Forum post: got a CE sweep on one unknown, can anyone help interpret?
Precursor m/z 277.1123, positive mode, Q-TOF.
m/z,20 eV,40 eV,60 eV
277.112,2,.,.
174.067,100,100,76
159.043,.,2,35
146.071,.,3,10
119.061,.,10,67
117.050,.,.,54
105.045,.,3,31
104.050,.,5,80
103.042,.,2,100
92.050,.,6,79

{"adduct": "[M+H]+", "fragments": "174.067 C9H8N3O+, 159.043 C8H5N3O+, 146.071 C8H8N3+", "formula": "C13H16N4OS", "smiles": "Cn1ncc(C(=O)N2CCSCC2)c1-n1cccc1", "name": "4-[1-methyl-5-(1H-pyrrol-1-yl)-1H-pyrazole-4-carbonyl]thiomorpholine"}
